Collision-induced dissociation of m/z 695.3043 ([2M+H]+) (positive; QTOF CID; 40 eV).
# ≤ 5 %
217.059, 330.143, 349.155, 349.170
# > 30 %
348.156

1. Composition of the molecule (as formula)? C17H21N3O5
2. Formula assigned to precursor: C34H43N6O10+
3. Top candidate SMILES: CCn1c(=O)[nH]c2cc(C(=O)N3CC(C)OC(CO)C3)ccc2c1=O
